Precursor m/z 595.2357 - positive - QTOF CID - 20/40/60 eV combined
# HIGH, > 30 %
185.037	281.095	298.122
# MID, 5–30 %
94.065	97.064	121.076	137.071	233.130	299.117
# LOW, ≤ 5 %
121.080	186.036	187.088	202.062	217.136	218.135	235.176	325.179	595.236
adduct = [2M+H]+
neutral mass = 297.1147
formula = C13H19N3O3S
groups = amide, aniline nitrogen, sulfonamide, benzene ring
smiles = CNc1ccc(S(N)(=O)=O)cc1NC(=O)C1CC1(C)C
name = (1S)-2,2-dimethyl-N-[2-(methylamino)-5-sulfamoylphenyl]cyclopropane-1-carboxamide
